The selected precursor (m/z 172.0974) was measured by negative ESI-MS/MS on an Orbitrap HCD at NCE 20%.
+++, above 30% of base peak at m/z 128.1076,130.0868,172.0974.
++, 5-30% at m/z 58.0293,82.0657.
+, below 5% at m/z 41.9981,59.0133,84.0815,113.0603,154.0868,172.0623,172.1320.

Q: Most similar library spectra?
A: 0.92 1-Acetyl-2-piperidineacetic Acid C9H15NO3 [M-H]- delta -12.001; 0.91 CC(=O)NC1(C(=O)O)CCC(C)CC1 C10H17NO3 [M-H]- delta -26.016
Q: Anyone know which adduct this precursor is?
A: [M-H]-
Q: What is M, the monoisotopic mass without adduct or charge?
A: 173.1052
Q: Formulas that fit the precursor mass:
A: C8H15NO3 (-3.0 ppm)
Q: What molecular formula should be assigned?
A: C8H15NO3
Q: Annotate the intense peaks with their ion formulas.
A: 130.0868 C6H12NO2-, 128.1076 C7H14NO-, 82.0657 C5H8N-, 59.0133 C2H3O2-, 58.0293 C2H4NO-
Q: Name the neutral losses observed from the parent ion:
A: C2H2O (ketene) to 130.0868; CO2 (carbon dioxide) to 128.1076
Q: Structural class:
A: Lipids and lipid-like molecules > Fatty Acyls > Fatty acids and conjugates
Q: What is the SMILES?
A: CC(=O)NCCCCCC(=O)O
Q: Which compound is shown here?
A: 6-Acetamidohexanoic acid
